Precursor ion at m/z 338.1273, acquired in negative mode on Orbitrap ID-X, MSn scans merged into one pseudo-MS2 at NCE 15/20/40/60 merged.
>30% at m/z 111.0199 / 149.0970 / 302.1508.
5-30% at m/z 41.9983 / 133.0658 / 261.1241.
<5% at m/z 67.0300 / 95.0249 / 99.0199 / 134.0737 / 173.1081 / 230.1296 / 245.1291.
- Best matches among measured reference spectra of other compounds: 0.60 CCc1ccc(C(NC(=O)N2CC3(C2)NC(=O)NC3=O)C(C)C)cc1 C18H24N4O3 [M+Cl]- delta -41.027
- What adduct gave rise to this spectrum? [M+Cl]-
- What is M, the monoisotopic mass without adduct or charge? 303.1583
- Candidate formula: C16H21N3O3
- What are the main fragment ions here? 302.1508 C16H20N3O3-; 149.0970 C10H13O-; 111.0199 C4H3N2O2-
- double_bond_equivalents: 8
- Structural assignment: Cc1nonc1NC(=O)C(C)Oc1ccc(C(C)(C)C)cc1
